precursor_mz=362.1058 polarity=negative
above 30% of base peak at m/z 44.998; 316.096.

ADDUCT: [M+Cl]-
FORMULA: C13H21N5O3S
INSTRUMENT: Orbitrap ID-X
COLLISION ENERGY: merged NCE 15/20/60
